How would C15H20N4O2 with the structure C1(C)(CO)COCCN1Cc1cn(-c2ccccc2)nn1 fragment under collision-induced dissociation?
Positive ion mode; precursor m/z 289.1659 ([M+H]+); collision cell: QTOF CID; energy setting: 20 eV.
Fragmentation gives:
# Product m/z|RA|Ion
289.167|71.8|C15H21N4O2+
261.160|18.0|
156.102|24.2|
144.102|22.8|C7H14NO2+
142.087|8.0|C7H12NO2+
132.102|14.3|C6H14NO2+
130.065|100.0|
114.092|11.5|C6H12NO+
